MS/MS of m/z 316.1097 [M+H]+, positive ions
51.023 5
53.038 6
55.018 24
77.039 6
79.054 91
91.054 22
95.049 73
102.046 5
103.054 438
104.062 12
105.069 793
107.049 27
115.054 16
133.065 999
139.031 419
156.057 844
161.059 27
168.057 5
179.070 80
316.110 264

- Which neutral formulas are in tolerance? C9H14FN9OS (-0.6 ppm), C18H18ClNO2 (-0.6 ppm), C9H20ClFN5O2P (-0.9 ppm), C12H13N9S (+3.1 ppm), C11H15ClFN7O (+4.3 ppm); 24 CHNOPSFCl formulas within 5 ppm
- Formula: C18H18ClNO2
- Key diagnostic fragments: 91.054 = benzyl/tropylium
- Give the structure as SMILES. O=C(NCCc1cccc(Cl)c1)C1COc2ccccc2C1
- Instrument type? Orbitrap ID-X
- Energy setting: stepped or merged NCE 20/30/60
